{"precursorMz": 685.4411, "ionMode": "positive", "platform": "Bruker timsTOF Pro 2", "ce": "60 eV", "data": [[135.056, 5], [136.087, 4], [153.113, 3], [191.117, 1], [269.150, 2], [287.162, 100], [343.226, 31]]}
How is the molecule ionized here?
[2M+H]+
Candidate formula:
C18H26N6O
Suggested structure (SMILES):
Cc1nnc2n1CC(NC(=O)c1cc(C3CC3)n(C(C)(C)C)n1)CC2
